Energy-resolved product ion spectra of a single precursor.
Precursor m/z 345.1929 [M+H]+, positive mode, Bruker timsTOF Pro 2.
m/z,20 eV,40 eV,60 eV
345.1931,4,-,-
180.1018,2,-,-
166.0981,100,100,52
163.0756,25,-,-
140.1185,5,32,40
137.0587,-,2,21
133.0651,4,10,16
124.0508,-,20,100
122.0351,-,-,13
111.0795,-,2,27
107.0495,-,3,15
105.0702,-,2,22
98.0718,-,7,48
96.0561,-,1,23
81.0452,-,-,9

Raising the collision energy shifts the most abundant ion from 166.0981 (C8H12N3O+) to 124.0508 (C5H6N3O+).
Q: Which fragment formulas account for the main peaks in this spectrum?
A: 166.0981 C8H12N3O+, 163.0756 C10H11O2+, 140.1185 C7H14N3+, 133.0651 C9H9O+, 124.0508 C5H6N3O+, 122.0351 C5H4N3O+, 107.0495 C7H7O+, 105.0702 C8H9+
Q: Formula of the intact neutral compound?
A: C18H24N4O3
Q: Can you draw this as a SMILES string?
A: n1(C)nc(CCC)cc1NC(=O)NC1c2ccccc2OCC1CO
